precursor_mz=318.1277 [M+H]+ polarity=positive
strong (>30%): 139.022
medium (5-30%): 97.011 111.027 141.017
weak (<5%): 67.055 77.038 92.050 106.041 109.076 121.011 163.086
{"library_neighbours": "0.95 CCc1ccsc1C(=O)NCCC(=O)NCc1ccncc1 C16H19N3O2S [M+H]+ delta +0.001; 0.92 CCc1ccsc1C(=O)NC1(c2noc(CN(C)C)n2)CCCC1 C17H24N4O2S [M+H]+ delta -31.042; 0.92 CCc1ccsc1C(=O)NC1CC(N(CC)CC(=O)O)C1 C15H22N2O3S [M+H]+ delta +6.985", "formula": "C16H19N3O2S", "groups": "amide; pyridine; thiophene", "smiles": "CCc1ccsc1C(=O)NCCC(=O)NCc1cccnc1", "instrument": "Bruker timsTOF Pro 2", "collision_energy": "40 eV", "ccs": "168.8"}
